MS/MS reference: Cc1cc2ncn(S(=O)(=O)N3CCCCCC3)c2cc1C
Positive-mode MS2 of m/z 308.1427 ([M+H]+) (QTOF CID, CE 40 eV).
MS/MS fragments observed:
98.0971 100
146.0840 40
70.0659 26
145.0766 22
131.0608 21
162.0590 18
96.0815 13
81.0704 7
69.0707 7
244.1809 6
83.0735 6
174.1030 3
79.0550 3
82.0657 3
186.1033 3
162.1030 3
CCS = 171.0
